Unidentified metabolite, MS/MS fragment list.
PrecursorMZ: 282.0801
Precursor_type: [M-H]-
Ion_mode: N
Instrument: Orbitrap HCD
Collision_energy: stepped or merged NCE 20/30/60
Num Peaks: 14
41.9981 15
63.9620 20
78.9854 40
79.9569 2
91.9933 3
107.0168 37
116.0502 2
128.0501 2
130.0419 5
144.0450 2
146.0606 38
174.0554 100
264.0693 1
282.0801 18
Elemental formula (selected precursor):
C13H16NO4S-
Q: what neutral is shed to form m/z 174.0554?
C3H8O2S
Give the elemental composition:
C13H17NO4S
How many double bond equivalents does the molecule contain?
6
Which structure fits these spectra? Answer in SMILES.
CC(C(=O)NC1c2ccccc2CC1O)S(C)(=O)=O
